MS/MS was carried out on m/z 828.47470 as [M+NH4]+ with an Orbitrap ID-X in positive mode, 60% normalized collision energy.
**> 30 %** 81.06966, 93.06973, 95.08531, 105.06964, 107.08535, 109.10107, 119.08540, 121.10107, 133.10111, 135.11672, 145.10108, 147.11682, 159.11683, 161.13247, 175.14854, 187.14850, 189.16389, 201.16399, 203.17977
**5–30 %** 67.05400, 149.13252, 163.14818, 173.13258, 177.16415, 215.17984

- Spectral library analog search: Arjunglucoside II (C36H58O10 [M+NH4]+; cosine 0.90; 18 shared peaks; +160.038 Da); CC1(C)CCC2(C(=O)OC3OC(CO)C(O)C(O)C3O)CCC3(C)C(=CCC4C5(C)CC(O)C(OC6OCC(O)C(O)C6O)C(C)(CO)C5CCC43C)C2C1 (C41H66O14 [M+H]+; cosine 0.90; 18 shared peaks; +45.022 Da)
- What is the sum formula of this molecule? C42H66O15
- Neutral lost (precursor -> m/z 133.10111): C32H57NO15
- How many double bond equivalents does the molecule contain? 10
- Natural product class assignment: Terpenoids; Triterpenoids
- Tentative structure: CC1(C)CCC2(C(=O)OC3OC(CO)C(O)C(O)C3O)CCC3(C)C(=CCC4C5(C)CC(O)C(OC6OC(C(=O)O)C(O)C(O)C6O)C(C)(C)C5CCC43C)C2C1
- Has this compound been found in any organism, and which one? Galium rivale
